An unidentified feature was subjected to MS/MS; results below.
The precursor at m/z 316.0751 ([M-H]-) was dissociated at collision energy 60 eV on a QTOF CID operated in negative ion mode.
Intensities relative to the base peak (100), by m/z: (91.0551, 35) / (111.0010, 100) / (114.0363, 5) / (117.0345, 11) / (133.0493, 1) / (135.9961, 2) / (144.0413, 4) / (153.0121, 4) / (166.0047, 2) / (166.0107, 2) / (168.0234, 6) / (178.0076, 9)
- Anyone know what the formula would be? C17H16ClNO3
- Output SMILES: O=C(O)CN(CCc1ccccc1)C(=O)c1ccc(Cl)cc1
